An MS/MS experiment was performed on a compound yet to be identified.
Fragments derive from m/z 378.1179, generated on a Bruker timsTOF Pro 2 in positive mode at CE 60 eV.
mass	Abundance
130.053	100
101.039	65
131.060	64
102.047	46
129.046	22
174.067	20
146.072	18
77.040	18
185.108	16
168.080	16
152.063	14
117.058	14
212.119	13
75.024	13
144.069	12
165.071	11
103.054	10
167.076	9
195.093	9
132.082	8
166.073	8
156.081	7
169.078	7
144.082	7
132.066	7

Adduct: [M+H]+
Neutral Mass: 377.1100
Precursor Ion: C17H15F3N5O2+
Fragments: 131.060 C8H7N2+
Formula: C17H14F3N5O2
Groups: amide, benzene ring, trifluoromethyl
Smiles: O=C(NC1(c2noc(C(F)(F)F)n2)CCCC1)c1cnnc2ccccc12
Name: N-{1-[5-(trifluoromethyl)-1,2,4-oxadiazol-3-yl]cyclopentyl}cinnoline-4-carboxamide
